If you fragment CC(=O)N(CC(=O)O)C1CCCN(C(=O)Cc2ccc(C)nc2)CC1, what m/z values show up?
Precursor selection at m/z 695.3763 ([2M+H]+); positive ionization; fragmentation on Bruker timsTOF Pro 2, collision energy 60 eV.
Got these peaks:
348.192 = 100%
134.061 = 28%
173.130 = 24%
260.178 = 21%
98.099 = 14%
232.154 = 7%
127.125 = 6%
215.134 = 6%
215.138 = 5%
231.148 = 4%
Ion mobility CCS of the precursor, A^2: 251.4
